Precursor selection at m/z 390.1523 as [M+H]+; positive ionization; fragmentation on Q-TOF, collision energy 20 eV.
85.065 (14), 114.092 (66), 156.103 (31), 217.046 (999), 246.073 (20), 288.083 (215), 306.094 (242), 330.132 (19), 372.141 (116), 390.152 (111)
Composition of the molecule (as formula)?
C21H21F2NO4
Annotated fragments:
306.094 C16H14F2NO3+; 288.083 C16H12F2NO2+; 217.046 C13H7F2O+
Best-matching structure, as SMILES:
O=C(O)CCN(C(=O)c1ccc(-c2ccc(F)cc2)cc1F)C1CCOCC1
